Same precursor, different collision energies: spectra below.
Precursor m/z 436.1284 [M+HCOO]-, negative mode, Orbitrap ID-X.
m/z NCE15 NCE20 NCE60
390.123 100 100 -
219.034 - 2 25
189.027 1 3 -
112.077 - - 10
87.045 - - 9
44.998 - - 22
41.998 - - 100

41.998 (CNO-) becomes the base peak at high energy, while 390.123 (C19H21ClN3O4-) holds that role at low energy.
Proposed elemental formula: C19H22ClN3O4. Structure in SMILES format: COCC1(O)CCN(C(=O)Nc2ccnc(Oc3ccccc3Cl)c2)CC1.
